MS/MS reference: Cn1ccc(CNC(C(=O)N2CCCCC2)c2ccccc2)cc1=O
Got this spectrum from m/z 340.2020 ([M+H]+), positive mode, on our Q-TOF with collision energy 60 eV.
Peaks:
78.0349 0.053
84.0817 0.035
86.0972 0.054
91.0550 0.478
94.0658 1.000
106.0658 0.072
109.0768 0.052
122.0604 0.068
138.0793 0.095
174.1282 0.494
Ion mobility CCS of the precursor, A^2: 184.6
